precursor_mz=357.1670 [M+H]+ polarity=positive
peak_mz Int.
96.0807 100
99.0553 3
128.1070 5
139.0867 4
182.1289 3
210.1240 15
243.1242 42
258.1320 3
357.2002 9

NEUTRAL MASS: 356.1597
FORMULA: C17H20N6O3
SMILES: COCc1noc(C2CCCCN2Cc2nc(-c3ccccn3)no2)n1
NAME: 2-[5-({2-[3-(METHOXYMETHYL)-1,2,4-OXADIAZOL-5-YL]PIPERIDIN-1-YL}METHYL)-1,2,4-OXADIAZOL-3-YL]PYRIDINE
INSTRUMENT: Orbitrap ID-X
COLLISION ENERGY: 30% (normalized)
